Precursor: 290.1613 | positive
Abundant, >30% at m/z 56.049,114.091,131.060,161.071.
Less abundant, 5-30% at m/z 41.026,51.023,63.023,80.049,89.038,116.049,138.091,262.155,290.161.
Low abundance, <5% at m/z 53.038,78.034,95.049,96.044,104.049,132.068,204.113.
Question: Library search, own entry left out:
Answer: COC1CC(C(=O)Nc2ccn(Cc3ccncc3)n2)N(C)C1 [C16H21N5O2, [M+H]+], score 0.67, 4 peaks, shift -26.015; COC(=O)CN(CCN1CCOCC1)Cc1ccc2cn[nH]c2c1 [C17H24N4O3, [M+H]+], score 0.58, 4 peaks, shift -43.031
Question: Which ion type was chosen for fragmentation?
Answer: [M+H]+
Question: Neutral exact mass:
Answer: 289.1539
Question: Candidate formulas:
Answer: C14H19N5O2 (+0.5 ppm), C11H23ClF3N3 (+2.6 ppm), C9H22F3N5S (-2.7 ppm), C11H20FN5O3 (-3.4 ppm); 6 CHNOPSFCl formulas within 5 ppm
Question: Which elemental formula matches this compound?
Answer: C14H19N5O2
Question: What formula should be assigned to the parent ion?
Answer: C14H20N5O2+
Question: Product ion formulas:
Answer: 114.091 C6H12NO+; 80.049 C5H6N+; 56.049 C3H6N+
Question: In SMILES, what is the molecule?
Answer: CC1COCCN1Cc1cn(-c2ccnc(CO)c2)nn1
Question: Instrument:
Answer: Orbitrap ID-X, MSn scans merged into one pseudo-MS2
Question: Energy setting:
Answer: merged NCE 20/30/40/60
